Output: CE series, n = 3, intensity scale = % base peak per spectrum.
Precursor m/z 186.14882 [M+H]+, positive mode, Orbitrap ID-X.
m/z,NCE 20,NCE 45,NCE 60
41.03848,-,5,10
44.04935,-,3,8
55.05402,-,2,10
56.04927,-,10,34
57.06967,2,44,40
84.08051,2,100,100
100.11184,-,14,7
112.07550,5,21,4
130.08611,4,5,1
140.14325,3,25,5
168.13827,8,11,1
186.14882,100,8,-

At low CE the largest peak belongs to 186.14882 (C10H20NO2+); by high CE, 84.08051 (C5H10N+) is largest.
FRAGMENTS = 168.13827 C10H18NO+, 140.14325 C9H18N+, 112.07550 C6H10NO+, 100.11184 C6H14N+, 84.08051 C5H10N+, 57.06967 C4H9+, 56.04927 C3H6N+, 55.05402 C4H7+
FORMULA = C10H19NO2
NAME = 1-isobutylpiperidine-3-carboxylic acid
SMILES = CC(C)CN1CCCC(C(=O)O)C1
